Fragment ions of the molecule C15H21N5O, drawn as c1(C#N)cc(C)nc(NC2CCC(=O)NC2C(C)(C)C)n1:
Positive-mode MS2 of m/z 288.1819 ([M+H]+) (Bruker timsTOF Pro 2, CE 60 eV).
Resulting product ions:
84.0449 30 C4H6NO+
91.0295 55 C5H3N2+
93.0451 25 C5H5N2+
96.0812 12 C6H10N+
98.0604 38 C5H8NO+
105.0449 15 C6H5N2+
108.0561 21 C5H6N3+
118.0405 54 C6H4N3+
119.0610 11 C7H7N2+
131.0610 8 C8H7N2+
135.0669 68 C6H7N4+
146.0719 24 C8H8N3+
147.0678 18 C7H7N4+
158.0592 10
172.0745 15
173.0827 100 C9H9N4+
Collision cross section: 168.5
